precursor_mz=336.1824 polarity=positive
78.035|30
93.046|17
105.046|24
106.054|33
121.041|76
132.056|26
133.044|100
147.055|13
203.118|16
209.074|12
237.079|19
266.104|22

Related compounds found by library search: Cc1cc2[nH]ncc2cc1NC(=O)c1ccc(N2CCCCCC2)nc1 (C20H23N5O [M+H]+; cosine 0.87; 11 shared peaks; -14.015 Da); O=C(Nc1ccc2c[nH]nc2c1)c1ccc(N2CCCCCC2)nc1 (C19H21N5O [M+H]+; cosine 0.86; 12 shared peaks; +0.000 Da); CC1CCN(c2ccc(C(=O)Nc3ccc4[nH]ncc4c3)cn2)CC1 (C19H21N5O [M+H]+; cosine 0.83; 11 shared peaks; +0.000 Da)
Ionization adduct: [M+H]+
Candidate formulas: C19H21N5O (+1.5 ppm), C15H26FNO6 (+2.1 ppm), C11H25F4N5S (-4.6 ppm); 28 CHNOPSFCl formulas within 10 ppm
Candidate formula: C19H21N5O
What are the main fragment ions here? 121.041 C6H5N2O+, 106.054 C6H6N2+, 78.035 C5H4N+
Predicted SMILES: O=C(Nc1ccc2[nH]ncc2c1)c1ccc(N2CCCCCC2)nc1
Substance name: 6-(azepan-1-yl)-N-(1H-indazol-5-yl)pyridine-3-carboxamide
Which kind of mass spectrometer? Bruker timsTOF Pro 2
Which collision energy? 60 eV
CCS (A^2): 190.0
